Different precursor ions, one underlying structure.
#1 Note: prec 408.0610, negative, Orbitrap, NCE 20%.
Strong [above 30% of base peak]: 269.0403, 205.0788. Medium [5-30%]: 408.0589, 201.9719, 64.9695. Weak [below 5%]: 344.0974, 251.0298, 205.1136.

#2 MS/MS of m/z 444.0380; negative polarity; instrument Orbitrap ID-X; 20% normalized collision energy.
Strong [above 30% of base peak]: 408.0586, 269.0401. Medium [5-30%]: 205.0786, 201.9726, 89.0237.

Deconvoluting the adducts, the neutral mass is 409.0683 from 408.0610 as [M-H]-, 409.0686 from 444.0380 as [M+Cl]-.
Suggest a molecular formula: C18H20ClN3O2S2. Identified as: N-[(4-CHLOROPHENYL)METHYL]-4-(3,4-DIMETHYL-1H-PYRAZOL-5-YL)-2,5-DIMETHYLTHIOPHENE-3-SULFONAMIDE. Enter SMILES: [nH]1nc(-c2c(C)sc(C)c2S(=O)(=O)NCc2ccc(Cl)cc2)c(C)c1C.
